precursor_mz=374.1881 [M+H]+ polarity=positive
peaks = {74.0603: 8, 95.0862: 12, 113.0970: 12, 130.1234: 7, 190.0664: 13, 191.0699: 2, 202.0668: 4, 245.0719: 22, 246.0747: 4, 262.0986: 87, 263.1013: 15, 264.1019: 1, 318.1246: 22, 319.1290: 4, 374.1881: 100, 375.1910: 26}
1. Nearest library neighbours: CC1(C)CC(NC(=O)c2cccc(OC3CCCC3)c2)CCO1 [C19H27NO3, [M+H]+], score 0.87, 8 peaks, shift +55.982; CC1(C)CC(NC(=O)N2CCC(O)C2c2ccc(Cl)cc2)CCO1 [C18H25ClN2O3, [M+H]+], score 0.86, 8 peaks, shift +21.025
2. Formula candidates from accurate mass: C20H24FN3O3 (+1.8 ppm), C23H23N3O2 (+4.8 ppm), C14H29ClFN3O5 (+7.6 ppm), C10H28ClN9O2S (+8.9 ppm); 68 CHNOPSFCl formulas within 10 ppm
3. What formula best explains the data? C20H24FN3O3
4. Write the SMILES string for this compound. CC1(C)CC(NC(=O)NCc2ccc(Oc3ccc(F)cc3)nc2)CCO1
5. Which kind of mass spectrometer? Bruker timsTOF Pro 2
6. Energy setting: 20 eV
7. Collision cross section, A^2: 202.3
